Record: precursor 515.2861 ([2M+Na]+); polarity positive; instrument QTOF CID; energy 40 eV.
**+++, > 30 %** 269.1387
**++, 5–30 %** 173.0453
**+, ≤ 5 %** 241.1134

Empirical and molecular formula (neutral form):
C13H18N4O
Which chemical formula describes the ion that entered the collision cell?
C26H36N8NaO2+
Enter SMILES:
CCC1(c2noc(-c3cc(C)[nH]n3)n2)CCCC1
